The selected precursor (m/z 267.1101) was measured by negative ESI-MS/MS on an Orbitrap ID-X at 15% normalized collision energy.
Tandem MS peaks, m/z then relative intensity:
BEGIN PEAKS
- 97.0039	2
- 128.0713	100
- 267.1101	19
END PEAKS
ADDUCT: [M-H]-
CANDIDATE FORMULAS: C11H16N4O4 (+0.8 ppm), C11H22ClFN2S (-0.9 ppm), C9H18F2N4OS (+1.6 ppm); 7 CHNOPSFCl formulas within 5 ppm
FORMULA: C11H16N4O4
FRAGMENTS: 128.0713 C6H10NO2-
SMILES: Cc1noc(CNC(=O)N2CCCC(C(=O)O)C2)n1
